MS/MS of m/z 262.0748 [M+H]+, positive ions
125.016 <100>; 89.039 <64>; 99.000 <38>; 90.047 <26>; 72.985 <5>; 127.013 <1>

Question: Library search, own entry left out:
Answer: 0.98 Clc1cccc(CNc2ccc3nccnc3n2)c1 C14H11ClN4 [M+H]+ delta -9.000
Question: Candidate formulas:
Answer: C13H12ClN3O (+2.4 ppm), C7H16FNO6S (-2.7 ppm), C11H17ClNO2P (-3.9 ppm), C11H8FN5O2 (+5.1 ppm), C9H18Cl2FNO2 (-9.0 ppm); 26 CHNOPSFCl formulas within 10 ppm
Question: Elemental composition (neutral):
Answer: C13H12ClN3O
Question: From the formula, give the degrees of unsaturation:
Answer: 9
Question: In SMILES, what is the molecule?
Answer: CCc1nc(C#N)c(NCc2ccccc2Cl)o1
Question: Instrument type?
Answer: Bruker timsTOF Pro 2
Question: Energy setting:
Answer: 60 eV
Question: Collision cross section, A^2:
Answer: 162.9
